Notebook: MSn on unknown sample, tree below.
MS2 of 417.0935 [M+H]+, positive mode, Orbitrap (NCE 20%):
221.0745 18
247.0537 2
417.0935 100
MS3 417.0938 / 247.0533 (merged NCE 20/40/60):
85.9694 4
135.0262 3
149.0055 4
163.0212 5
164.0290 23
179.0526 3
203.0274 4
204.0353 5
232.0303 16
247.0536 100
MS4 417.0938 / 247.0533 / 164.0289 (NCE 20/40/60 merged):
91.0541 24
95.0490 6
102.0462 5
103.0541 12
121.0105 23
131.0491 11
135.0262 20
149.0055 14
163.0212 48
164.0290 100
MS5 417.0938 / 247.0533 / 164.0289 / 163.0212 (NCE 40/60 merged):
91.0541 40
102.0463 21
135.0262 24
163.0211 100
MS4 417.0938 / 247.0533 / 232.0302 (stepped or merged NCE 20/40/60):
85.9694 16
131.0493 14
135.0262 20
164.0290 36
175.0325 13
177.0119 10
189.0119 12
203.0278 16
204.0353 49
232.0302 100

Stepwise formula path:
C20H21N2O4S2+, minus C8H10O2S gives C12H11N2O2S+, minus CH3 gives C11H8N2O2S+
Formula	C20H20N2O4S2
Smiles	COc1ccc(-c2nc(NC(=O)CS(=O)(=O)c3ccc(C)cc3)sc2C)cc1
